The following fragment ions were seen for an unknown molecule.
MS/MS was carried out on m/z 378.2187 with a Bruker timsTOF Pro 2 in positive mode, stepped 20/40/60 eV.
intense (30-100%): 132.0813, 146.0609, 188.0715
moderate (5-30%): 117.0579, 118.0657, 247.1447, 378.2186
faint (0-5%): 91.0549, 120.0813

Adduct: [M+H]+
Neutral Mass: 377.2103
Precursor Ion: C23H28N3O2+
Fragments: 247.1447 C14H19N2O2+, 188.0715 C11H10NO2+, 146.0609 C9H8NO+, 132.0813 C9H10N+, 118.0657 C8H8N+, 117.0579 C8H7N+
Diagnostic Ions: 91.0549 = benzyl/tropylium
Formula: C23H27N3O2
Groups: amide; benzene ring; pyridine
Smiles: CC(=O)N1CCc2cc(C(=O)N(C(C)C)C3CCCc4cccnc43)ccc21
Name: 1-acetyl-N-(propan-2-yl)-N-(5,6,7,8-tetrahydroquinolin-8-yl)-2,3-dihydro-1H-indole-5-carboxamide
